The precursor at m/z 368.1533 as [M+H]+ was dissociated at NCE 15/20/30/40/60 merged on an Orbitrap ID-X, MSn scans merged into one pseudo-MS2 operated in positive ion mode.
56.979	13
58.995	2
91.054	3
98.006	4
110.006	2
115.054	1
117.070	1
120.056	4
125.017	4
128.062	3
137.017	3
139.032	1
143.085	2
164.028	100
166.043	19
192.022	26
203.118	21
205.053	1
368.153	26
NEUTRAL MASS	367.1467
FORMULA	C19H21N5OS
FRAGMENTS	203.118 C12H15N2O+; 192.022 C8H6N3OS+; 166.043 C7H8N3S+; 164.028 C7H6N3S+; 125.017 C5H5N2S+
DIAGNOSTIC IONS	91.054 = benzyl/tropylium
SMILES	c1ccccc1C1CN(C(=O)c2cnc(-c3cnn(C)c3)s2)CC1CN
